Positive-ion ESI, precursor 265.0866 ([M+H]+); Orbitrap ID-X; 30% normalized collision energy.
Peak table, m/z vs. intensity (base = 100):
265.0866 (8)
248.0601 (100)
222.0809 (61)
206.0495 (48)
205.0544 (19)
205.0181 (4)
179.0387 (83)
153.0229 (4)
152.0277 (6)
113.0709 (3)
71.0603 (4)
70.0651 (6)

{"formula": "C10H12N6OS", "smiles": "C(N)(=O)N1CCN(c2ncnc3scnc23)CC1"}
